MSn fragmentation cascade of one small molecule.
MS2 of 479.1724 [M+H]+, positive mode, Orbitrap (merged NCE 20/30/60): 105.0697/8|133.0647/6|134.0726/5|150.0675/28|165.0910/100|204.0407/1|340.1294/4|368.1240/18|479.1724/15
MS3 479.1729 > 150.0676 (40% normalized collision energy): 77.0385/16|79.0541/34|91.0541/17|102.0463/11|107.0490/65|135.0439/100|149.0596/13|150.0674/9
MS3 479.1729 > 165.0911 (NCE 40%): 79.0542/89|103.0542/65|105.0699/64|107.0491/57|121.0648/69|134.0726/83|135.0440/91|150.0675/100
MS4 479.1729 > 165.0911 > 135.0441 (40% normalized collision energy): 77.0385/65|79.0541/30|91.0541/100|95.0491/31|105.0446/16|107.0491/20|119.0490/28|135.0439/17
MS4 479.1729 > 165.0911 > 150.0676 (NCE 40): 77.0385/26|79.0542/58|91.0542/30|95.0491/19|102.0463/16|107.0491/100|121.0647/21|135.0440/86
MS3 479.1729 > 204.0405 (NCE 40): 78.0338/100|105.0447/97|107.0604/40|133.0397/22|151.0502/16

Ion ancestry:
C25H24FN4O5+ -(C15H11FN4O3)-> C10H13O2+ -(C2H6)-> C8H7O2+
C25H24FN4O5+ -(C15H11FN4O3)-> C10H13O2+ -(CH3)-> C9H10O2+
C25H24FN4O5+ -(C16H18FNO2)-> C9H6N3O3+
formula: C25H23FN4O5
smiles: COc1ccc(CCn2c(=O)c3ncccc3n(CC(=O)Nc3ccc(F)cc3)c2=O)cc1OC
